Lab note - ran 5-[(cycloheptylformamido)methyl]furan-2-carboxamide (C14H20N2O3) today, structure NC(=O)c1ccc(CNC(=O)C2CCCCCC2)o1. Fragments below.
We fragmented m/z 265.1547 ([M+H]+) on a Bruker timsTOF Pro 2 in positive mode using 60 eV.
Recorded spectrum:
strong (>30%): 79.018
medium (5-30%): 69.034 81.034 95.012 96.044 97.028 124.039 125.023
weak (<5%): 68.050
CCS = 164.6
